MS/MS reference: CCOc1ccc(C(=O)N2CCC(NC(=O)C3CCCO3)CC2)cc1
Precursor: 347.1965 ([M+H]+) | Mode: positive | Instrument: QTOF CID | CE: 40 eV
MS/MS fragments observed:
strong (>30%): 121.0289 149.0603
medium (5-30%): 93.0338
CCS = 190.8
